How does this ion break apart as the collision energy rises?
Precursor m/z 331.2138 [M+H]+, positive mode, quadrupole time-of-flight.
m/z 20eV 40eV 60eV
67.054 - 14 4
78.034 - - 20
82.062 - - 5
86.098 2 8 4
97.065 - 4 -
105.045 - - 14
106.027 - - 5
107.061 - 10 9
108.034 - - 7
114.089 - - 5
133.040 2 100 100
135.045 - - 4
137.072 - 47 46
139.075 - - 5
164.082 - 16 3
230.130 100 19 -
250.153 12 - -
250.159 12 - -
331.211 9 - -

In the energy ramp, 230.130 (C13H16N3O+) starts as the base peak and 133.040 (C7H5N2O+) ends as it.
Q: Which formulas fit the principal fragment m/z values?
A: 230.130 C13H16N3O+, 164.082 C8H10N3O+, 137.072 C7H9N2O+, 133.040 C7H5N2O+, 107.061 C6H7N2+, 105.045 C6H5N2+, 78.034 C5H4N+, 67.054 C5H7+
Q: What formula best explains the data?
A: C18H26N4O2
Q: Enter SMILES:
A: COC1CCN(C2CCCC2N(C)C(=O)c2ccc(C#N)n2C)C1
